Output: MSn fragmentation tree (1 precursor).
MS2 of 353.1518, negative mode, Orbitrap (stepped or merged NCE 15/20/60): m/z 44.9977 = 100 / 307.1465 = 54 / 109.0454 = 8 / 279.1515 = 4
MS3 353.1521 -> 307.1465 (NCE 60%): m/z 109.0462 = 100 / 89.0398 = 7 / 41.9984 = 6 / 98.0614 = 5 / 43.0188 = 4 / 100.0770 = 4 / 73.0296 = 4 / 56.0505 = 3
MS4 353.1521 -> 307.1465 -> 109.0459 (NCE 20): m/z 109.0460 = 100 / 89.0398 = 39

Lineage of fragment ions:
C17H22FN2O5- -(CH2O2)-> C16H20FN2O3- -(C9H14N2O3)-> C7H6F-
Adduct	[M+HCOO]-
Formula	C16H21FN2O3
Name	N-[(3-fluoro-4-methylphenyl)methyl]-2-(3-hydroxy-2-oxoazepan-1-yl)acetamide
Smiles	Cc1ccc(CNC(=O)CN2CCCCC(O)C2=O)cc1F
